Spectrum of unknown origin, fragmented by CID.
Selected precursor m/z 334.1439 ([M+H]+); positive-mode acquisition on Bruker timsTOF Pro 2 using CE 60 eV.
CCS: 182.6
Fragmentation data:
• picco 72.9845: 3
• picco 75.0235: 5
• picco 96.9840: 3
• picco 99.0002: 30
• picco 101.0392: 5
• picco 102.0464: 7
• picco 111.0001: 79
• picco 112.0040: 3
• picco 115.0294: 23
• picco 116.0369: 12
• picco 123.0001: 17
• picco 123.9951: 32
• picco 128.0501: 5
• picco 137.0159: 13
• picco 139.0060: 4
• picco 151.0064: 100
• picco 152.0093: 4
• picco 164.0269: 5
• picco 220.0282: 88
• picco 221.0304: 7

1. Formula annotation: C16H20ClN5O
2. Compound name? ({1-[2-(3-chlorophenyl)-5-methyl-2H-1,2,3-triazole-4-carbonyl]pyrrolidin-3-yl}methyl)(methyl)amine
3. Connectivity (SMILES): CNCC1CCN(C(=O)c2nn(-c3cccc(Cl)c3)nc2C)C1
